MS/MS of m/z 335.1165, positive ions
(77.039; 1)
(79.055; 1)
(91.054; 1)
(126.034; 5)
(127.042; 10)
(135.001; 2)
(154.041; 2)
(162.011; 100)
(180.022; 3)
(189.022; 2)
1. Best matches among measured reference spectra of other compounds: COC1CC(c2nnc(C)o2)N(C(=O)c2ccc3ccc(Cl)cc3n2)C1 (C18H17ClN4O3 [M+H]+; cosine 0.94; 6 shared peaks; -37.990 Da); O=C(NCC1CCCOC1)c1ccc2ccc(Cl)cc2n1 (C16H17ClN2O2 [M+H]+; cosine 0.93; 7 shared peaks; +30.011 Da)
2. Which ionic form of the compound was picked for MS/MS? [M+H]+
3. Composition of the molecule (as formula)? C17H19ClN2O3
4. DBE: 9
5. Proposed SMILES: O=C(NCC1(CO)CCOCC1)c1ccc2ccc(Cl)cc2n1
6. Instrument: Bruker timsTOF Pro 2
7. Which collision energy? 60 eV
8. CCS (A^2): 181.5
